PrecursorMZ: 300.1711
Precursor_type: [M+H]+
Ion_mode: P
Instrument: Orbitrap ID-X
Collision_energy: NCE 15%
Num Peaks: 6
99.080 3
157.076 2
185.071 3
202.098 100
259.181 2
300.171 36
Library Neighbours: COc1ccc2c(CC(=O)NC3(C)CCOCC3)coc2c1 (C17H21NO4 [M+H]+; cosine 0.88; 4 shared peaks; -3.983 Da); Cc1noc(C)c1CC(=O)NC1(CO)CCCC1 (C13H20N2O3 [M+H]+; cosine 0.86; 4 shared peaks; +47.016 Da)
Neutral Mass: 299.1634
Formula: C17H21N3O2
Precursor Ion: C17H22N3O2+
Smiles: CC1(NC(=O)Cc2cnn(-c3ccccc3)c2)CCOCC1
